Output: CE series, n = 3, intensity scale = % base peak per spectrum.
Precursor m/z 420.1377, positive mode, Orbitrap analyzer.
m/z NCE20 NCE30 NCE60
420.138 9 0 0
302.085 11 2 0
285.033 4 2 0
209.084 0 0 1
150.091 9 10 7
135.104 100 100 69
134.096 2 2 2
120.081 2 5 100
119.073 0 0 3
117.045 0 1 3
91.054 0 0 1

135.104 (C9H13N+) dominates at low energy and 120.081 (C8H10N+) at high energy.
What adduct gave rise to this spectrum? [M+H]+
Which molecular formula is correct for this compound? C23H21N3O3S
What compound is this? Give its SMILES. c1(-c2ccccc2)noc(-c2ccccc2S(=O)(=O)N(C)c2ccccc2CC)n1
Assigned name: N-(2-ETHYLPHENYL)-N-METHYL-2-(3-PHENYL-1,2,4-OXADIAZOL-5-YL)BENZENE-1-SULFONAMIDE
